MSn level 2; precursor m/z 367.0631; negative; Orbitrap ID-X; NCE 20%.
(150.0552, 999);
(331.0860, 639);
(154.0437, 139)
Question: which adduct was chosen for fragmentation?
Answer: [M+Cl]-
Question: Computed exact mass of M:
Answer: 332.0943
Question: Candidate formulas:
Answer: C18H12F4N2 (+0.1 ppm), C13H18F2N4S2 (-1.2 ppm), C15H16N4O3S (-1.8 ppm); 37 CHNOPSFCl formulas within 5 ppm
Question: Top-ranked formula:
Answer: C15H16N4O3S
Question: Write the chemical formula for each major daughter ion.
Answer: 331.0860 C15H15N4O3S-
Question: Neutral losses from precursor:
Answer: ClH (hydrogen chloride) to 331.0860
Question: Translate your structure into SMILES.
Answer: COC(=O)c1ccc(NC(=O)Nc2c3c(nn2C)CSC3)cc1
